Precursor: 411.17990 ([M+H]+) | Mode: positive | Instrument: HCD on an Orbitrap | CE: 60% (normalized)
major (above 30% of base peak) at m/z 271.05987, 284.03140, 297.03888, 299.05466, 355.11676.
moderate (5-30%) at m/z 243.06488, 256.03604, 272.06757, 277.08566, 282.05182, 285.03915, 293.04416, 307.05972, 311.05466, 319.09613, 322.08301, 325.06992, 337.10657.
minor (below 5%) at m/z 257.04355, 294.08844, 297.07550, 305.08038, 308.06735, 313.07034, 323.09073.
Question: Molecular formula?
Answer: C24H26O6
Question: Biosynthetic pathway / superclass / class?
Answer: Shikimates and Phenylpropanoids / Xanthones
Question: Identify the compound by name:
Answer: 1-Isomangostin
Question: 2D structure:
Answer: COc1c(O)cc2oc3cc(O)c4c(c3c(=O)c2c1CC=C(C)C)OC(C)(C)CC4
Question: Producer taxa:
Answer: Garcinia mangostana
